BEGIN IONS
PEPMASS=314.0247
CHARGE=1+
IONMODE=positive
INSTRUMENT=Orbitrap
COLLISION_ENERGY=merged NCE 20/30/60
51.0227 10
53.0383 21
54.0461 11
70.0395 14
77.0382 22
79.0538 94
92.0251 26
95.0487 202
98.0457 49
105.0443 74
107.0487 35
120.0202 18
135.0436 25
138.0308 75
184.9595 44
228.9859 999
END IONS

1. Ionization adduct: [M+H]+
2. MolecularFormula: C10H12BrN5O2
3. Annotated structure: COc1cc(CNc2nn[nH]n2)cc(Br)c1OC
